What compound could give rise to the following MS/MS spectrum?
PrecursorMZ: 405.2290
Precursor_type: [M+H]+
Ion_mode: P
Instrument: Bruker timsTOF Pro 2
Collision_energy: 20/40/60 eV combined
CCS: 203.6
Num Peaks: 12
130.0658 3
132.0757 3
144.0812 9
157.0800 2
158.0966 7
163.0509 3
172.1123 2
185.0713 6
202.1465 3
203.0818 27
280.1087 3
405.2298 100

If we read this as [M+H]+, the neutral should be 405.2290 - 1.0073 = 404.2217 Da.
Candidates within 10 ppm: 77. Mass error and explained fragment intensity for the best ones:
C17H28N10S -0.5 ppm, 88%
C19H31F3N4S -1.1 ppm, 88%
C24H28N4O2 +1.2 ppm, 93%
C21H29FN4O3 -1.6 ppm, 88%
C19H29ClN8 +3.3 ppm, 88%
Fragment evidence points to C24H28N4O2; deviation +1.2 ppm, 13 rings plus double bonds.
Fragment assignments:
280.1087 C16H14N3O2+, loss of C8H15N
203.0818 C11H11N2O2+, loss of C13H18N2
202.1465 C13H18N2+, loss of C11H11N2O2
185.0713 C11H9N2O+, loss of C13H20N2O
158.0966 C11H12N+, loss of C13H17N3O2
144.0812 C10H10N+, loss of C14H19N3O2
Substructure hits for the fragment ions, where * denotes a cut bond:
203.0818 *C(=O)c1cc(C)nc2onc(C(C)C)c12
202.1465 *N1c2ccc(C)cc2C2CN(C)CCC21
These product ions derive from Cc1ccc2c(c1)C1CN(C)CCC1N2C(=O)c1cc(C)nc2onc(C(C)C)c12, molecular formula C24H28N4O2.
